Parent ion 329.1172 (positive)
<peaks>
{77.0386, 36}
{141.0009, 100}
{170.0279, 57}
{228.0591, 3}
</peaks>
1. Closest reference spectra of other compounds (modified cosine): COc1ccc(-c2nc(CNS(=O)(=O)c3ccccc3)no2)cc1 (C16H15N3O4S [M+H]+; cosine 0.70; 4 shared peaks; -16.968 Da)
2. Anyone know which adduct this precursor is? [M+H]+
3. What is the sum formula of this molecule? C14H20N2O5S
4. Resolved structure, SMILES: CCOC(=O)C(C)NC(=O)CCNS(=O)(=O)c1ccccc1
5. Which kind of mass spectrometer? Bruker timsTOF Pro 2
6. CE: 40 eV
7. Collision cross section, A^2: 173.2
